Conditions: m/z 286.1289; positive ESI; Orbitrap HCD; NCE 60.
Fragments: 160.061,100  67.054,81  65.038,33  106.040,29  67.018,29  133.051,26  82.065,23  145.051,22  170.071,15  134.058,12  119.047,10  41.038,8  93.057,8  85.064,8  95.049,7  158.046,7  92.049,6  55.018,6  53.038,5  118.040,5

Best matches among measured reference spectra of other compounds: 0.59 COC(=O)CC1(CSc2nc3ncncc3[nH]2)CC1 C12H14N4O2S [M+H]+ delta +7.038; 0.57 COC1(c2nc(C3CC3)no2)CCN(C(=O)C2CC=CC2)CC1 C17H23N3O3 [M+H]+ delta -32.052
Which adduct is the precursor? [M+H]+
What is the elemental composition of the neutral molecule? C14H15N5O2
Exercise: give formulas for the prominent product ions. 160.061 C7H6N5+, 158.046 C7H4N5+, 119.047 C6H5N3+, 85.064 C5H9O+, 67.054 C5H7+, 67.018 C4H3O+, 65.038 C5H5+, 41.038 C3H5+
Give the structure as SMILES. n1c(-c2cccn3ncnc23)noc1CC1(COC)CC1
